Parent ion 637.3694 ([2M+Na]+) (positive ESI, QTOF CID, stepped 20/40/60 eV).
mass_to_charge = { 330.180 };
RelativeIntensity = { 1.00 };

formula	C16H25N3O3
